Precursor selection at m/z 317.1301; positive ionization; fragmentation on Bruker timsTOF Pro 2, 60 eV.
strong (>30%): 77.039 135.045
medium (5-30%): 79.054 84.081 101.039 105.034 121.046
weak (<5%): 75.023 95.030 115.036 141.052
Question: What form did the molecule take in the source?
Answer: [M+H]+
Question: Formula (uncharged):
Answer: C17H17FN2O3
Question: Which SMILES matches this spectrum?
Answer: O1COc2cc(CN(C)C(C(N)=O)c3ccc(F)cc3)ccc21
